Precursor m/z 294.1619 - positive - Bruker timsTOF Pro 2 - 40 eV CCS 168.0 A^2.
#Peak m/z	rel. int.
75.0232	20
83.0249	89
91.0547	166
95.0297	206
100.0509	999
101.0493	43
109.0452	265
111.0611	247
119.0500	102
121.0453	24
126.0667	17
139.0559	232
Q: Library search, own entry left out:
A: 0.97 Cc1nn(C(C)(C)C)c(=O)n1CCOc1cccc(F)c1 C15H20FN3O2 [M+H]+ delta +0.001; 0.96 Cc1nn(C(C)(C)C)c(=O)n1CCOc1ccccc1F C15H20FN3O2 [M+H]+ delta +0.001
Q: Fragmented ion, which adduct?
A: [M+H]+
Q: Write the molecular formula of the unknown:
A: C15H20FN3O2
Q: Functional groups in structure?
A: benzene ring, aryl fluoride
Q: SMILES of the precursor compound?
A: Cc1nn(C(C)(C)C)c(=O)n1CCOc1ccc(F)cc1
